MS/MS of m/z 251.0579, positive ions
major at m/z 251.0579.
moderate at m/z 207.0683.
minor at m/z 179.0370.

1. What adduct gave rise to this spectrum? [M+H]+
2. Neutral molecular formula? C12H11ClN2O2
3. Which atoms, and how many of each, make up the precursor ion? C12H12ClN2O2+
4. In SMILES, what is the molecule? CCc1c(C(=O)O)cnn1-c1ccc(Cl)cc1
5. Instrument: Orbitrap ID-X
6. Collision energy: NCE 20
